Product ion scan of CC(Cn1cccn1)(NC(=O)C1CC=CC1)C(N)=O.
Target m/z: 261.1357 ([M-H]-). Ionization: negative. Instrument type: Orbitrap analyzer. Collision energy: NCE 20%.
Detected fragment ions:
261.1350|100 (C13H17N4O2-); 243.1243|4 (C13H15N4O-); 216.1138|2 (C12H14N3O-); 193.0977|3 (C10H13N2O2-); 167.0932|27 (C7H11N4O-); 150.0918|21 (C9H12NO-); 150.0667|19 (C7H8N3O-); 110.0606|12 (C6H8NO-); 67.0296|36 (C3H3N2-); 41.9981|21 (CNO-)
